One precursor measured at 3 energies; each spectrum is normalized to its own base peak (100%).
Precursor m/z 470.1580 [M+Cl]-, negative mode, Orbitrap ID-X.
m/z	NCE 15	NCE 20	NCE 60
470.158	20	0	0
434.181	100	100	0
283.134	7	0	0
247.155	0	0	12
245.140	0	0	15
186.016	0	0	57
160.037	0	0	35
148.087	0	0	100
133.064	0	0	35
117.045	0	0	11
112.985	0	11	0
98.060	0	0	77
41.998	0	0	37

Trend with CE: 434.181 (C21H23F3N5O2-) dominant early, 148.087 (C8H10N3-) dominant late.
Q: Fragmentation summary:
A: 434.181 C21H23F3N5O2-; 247.155 C13H19N4O-; 245.140 C13H17N4O-; 160.037 C7H5F3N-; 148.087 C8H10N3-; 133.064 C7H7N3-; 117.045 C7H5N2-; 98.060 C5H8NO-
Q: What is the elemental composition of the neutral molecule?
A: C21H24F3N5O2
Q: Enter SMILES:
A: Cn1c(CNC(=O)C2CCC2)nc2c1CN(C(=O)Nc1ccc(C(F)(F)F)cc1)CC2
